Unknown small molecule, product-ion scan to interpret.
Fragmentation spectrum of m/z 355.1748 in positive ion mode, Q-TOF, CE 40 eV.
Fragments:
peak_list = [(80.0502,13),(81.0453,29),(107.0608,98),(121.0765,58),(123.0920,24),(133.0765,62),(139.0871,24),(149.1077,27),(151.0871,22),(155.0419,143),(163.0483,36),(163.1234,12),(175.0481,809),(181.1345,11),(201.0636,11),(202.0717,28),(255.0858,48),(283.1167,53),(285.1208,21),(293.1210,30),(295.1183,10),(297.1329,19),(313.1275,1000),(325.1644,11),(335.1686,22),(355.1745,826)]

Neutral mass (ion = [M+H]+): 355.1748 - 1.0073 = 354.1675 Da.
Exam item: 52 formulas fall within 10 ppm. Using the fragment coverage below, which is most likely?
C13H27ClN4O5 +1.5 ppm, 81%
C12H27N4O6P +2.0 ppm, 87%
C17H21F3N4O +2.2 ppm, 99%
C15H18N10O +2.9 ppm, 92%
C11H23FN6O6 +3.4 ppm, 89%
Evidence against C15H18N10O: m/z 293.1210 is matched only by C14H15F2N4O+ from C17H21F3N4O.
Best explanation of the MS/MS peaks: C17H21F3N4O (+2.2 ppm, RDBE 8).
Explaining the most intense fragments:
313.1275 C14H16F3N4O+, loss of propene (C3H6)
283.1167 C13H14F3N4+, loss of C4H8O
175.0481 C7H6F3N2+, loss of C10H16N2O
155.0419 C7H5F2N2+, loss of C10H17FN2O
133.0765 C8H9N2+, loss of C9H13F3N2O
121.0765 C7H9N2+, loss of C10H13F3N2O
107.0608 C6H7N2+, loss of C11H15F3N2O
Matched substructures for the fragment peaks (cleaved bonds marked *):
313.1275 *n1cc(C2CN(c3ccnc(C(F)(F)F)c3)CC2CO)cn1
283.1167 *C1CN(c2ccnc(C(F)(F)F)c2)CC1c1cnn(*)c1
133.0765 *CC(*)c1cnn(C(C)C)c1
121.0765 *C(*)c1cnn(C(C)C)c1
Top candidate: [(3S,4R)-4-[1-(propan-2-yl)-1H-pyrazol-4-yl]-1-[2-(trifluoromethyl)pyridin-4-yl]pyrrolidin-3-yl]methanol, C17H21F3N4O, SMILES CC(C)n1cc(C2CN(c3ccnc(C(F)(F)F)c3)CC2CO)cn1
Caveat: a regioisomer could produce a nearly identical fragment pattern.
